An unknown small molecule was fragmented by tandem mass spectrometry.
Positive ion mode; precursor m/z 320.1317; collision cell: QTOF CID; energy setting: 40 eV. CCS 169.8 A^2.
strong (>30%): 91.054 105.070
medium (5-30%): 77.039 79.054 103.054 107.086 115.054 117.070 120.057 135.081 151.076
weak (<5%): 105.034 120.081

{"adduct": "[M+H]+", "fragments": "135.081 C9H11O+, 120.057 C8H8O+, 107.086 C8H11+, 105.070 C8H9+, 103.054 C8H7+, 91.054 C7H7+, 79.054 C6H7+, 77.039 C6H5+", "formula": "C17H21NO3S", "smiles": "O=S(=O)(NCCc1ccccc1)c1ccc(OC)c(C)c1C"}
